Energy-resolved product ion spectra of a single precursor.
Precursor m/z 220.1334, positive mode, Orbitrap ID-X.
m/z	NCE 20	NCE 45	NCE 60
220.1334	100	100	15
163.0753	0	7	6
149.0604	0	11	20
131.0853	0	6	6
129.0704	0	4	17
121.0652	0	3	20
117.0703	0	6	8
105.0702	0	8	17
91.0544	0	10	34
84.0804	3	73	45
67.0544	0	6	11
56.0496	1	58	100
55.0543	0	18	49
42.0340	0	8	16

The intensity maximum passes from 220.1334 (C13H18NO2+) at low energy to 56.0496 (C3H6N+) at high energy.
ADDUCT	[M+H]+
FRAGMENTS	149.0604 C9H9O2+; 129.0704 C10H9+; 121.0652 C8H9O+; 105.0702 C8H9+; 91.0544 C7H7+; 84.0804 C5H10N+; 67.0544 C5H7+; 56.0496 C3H6N+
FORMULA	C13H17NO2
CLASS	Organoheterocyclic compounds > Piperidines
SMILES	COC(=O)c1ccc(C2CCNCC2)cc1
